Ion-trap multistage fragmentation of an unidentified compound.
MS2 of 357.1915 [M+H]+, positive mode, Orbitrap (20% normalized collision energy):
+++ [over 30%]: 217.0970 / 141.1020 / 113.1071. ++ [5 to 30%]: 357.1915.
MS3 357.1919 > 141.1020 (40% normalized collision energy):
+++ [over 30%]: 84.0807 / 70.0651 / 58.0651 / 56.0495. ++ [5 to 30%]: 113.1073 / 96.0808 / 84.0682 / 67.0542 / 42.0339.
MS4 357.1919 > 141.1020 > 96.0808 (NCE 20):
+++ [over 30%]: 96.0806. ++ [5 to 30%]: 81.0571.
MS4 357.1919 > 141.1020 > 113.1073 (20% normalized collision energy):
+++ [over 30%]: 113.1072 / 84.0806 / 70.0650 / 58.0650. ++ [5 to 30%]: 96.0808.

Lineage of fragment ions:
C19H25N4O3+ -(C12H12N2O2)-> C7H13N2O+ -(CH3NO)-> C6H10N+
C19H25N4O3+ -(C12H12N2O2)-> C7H13N2O+ -(CO)-> C6H13N2+
- Provide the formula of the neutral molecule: C19H24N4O3
- What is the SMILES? O=C(NC1CCN(Cc2ccccc2)C1=O)N1CCN(C2CC2)C(=O)C1
